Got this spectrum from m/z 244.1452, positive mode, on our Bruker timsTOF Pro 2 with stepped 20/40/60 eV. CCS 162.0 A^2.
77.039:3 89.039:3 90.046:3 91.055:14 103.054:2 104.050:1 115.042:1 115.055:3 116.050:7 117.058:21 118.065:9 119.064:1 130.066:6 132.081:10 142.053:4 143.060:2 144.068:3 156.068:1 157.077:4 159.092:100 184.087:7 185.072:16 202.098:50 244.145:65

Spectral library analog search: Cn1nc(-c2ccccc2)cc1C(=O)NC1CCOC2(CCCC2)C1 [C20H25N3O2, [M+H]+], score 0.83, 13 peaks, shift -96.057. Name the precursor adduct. [M+H]+. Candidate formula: C14H17N3O. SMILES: CC(C)NC(=O)c1cccc(-c2cnn(C)c2)c1.
